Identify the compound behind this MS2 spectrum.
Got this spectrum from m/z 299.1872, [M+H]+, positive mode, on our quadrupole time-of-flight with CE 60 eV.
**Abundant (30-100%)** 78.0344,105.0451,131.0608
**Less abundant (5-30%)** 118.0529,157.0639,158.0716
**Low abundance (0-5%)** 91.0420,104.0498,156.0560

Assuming [M+H]+, what neutral mass results? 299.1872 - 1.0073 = 298.1799 Da.
Mass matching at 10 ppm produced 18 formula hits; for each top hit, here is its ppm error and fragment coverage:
C17H22N4O +1.9 ppm, 100%
C14H23FN4O2 -1.9 ppm, 47%
C10H19FN10 +7.1 ppm, 90%
Most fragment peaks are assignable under C17H22N4O, so it is kept (+1.9 ppm, RDBE 9).
Here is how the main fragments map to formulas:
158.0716 C9H8N3+, loss of C8H15NO
131.0608 C8H7N2+, loss of C9H16N2O
118.0529 C7H6N2+, loss of C10H17N2O
105.0451 C6H5N2+, loss of C11H18N2O
78.0344 C5H4N+, loss of C12H19N3O
The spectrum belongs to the C17H22N4O compound c1ccc(-n2nccc2CNC2CCOC3(CCC3)C2)nc1.
Alternative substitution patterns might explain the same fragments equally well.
